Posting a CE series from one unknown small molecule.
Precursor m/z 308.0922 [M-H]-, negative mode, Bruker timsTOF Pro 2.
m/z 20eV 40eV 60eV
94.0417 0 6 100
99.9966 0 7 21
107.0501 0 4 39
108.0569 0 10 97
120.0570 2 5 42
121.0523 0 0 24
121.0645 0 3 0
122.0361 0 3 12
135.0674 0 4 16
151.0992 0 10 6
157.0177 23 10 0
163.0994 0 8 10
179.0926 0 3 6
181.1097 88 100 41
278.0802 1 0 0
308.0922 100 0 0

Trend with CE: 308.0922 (C13H15ClN5O2-) dominant early, 94.0417 (C4H4N3-) dominant late.
Main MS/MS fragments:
181.1097 C8H13N4O-, 163.0994 C8H11N4-, 157.0177 C6H6ClN2O-, 151.0992 C7H11N4-, 135.0674 C6H7N4-, 122.0361 C5H4N3O-, 120.0570 C6H6N3-, 108.0569 C5H6N3-
Suggest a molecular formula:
C13H16ClN5O2
Tentative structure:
CN(CC1OCCC1c1ncn[nH]1)C(=O)c1cc(Cl)c[nH]1
